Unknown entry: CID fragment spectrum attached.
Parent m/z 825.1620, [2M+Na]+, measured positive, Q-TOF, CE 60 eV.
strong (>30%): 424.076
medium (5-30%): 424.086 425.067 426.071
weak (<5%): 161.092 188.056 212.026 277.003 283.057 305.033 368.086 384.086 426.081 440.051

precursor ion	C38H38N6NaO6S4+
formula	C19H19N3O3S2
groups	amide; sulfone; benzene ring; pyrazole
smiles	CCS(=O)(=O)c1ccc(Sc2ccccc2C(=O)Nc2cnn(C)c2)cc1
name	2-{[4-(ethanesulfonyl)phenyl]sulfanyl}-N-(1-methyl-1H-pyrazol-4-yl)benzamide
